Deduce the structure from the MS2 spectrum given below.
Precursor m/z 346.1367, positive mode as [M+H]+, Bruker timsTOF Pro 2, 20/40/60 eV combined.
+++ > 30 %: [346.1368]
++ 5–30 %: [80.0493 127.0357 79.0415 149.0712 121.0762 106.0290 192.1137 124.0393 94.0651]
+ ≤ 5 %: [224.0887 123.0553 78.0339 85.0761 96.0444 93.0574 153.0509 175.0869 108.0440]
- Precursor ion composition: C18H18F2N3O2+
- Identify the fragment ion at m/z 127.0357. C7H5F2+
- Suggest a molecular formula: C18H17F2N3O2
- Functional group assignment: amide, benzene ring, pyridine, piperazine, aryl fluoride
- Structure, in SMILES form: O=C(c1ccncc1)N1CCN(C(=O)Cc2ccc(F)cc2F)CC1
